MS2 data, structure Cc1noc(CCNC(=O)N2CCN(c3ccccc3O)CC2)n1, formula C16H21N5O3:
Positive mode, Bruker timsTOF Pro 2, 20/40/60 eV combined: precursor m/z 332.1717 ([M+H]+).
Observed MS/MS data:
• (91.055, 2.8)
• (120.045, 6.8) [C7H6NO+]
• (136.076, 24.3) [C8H10NO+]
• (176.095, 3.2)
• (177.103, 2.8) [C10H13N2O+]
• (179.119, 100.0) [C10H15N2O+]
• (205.098, 14.8) [C11H13N2O2+]
Ion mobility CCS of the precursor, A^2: 173.9
